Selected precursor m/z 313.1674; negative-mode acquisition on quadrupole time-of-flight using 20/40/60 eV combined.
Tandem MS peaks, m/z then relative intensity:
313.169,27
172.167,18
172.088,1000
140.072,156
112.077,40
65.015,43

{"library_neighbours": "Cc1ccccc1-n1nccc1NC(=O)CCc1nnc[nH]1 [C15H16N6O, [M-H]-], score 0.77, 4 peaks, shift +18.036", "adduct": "[M-H]-", "neutral_mass": "314.1743", "candidate_formulas": "C17H22N4O2 (+1.3 ppm), C12H25F3N4S (-1.7 ppm), C12H22F4N4O (+5.4 ppm); 29 CHNOPSFCl formulas within 10 ppm", "formula": "C17H22N4O2", "fragments": "172.088 C10H10N3-; 140.072 C7H10NO2-; 65.015 C3HN2-", "smiles": "CCCNC(=O)CCC(=O)Nc1ccnn1-c1ccccc1C"}
